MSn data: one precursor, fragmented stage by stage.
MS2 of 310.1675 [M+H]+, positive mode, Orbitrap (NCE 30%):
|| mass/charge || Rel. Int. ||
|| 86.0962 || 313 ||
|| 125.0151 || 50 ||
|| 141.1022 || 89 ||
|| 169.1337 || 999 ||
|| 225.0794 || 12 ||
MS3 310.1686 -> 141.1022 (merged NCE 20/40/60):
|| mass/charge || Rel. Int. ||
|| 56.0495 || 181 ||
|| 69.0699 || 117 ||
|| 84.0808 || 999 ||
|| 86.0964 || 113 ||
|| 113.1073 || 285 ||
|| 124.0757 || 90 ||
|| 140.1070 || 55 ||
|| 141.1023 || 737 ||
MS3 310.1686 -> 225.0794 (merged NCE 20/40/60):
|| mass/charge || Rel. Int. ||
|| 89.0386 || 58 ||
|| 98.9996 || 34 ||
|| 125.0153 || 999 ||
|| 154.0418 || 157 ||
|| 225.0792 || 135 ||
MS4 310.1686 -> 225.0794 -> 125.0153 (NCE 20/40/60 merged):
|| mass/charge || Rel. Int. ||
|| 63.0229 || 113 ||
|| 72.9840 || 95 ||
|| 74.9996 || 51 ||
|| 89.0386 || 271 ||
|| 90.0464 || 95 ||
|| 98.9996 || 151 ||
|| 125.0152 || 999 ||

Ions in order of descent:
C16H25ClN3O+ -(C9H12ClN)-> C7H13N2O+
C16H25ClN3O+ -(C5H11N)-> C11H14ClN2O+ -(C4H8N2O)-> C7H6Cl+
FORMULA: C16H24ClN3O
SMILES: NC(CCNCc1ccc(Cl)cc1)C(=O)N1CCCCC1
